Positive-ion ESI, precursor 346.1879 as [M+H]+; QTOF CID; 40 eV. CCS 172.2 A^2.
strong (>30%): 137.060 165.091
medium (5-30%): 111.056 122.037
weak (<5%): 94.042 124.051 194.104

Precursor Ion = C17H24N5O3+
Formula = C17H23N5O3
Rdbe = 9
Smiles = CCOc1cc(CNC(=O)N2CCn3nc(C)nc3C2)ccc1OC
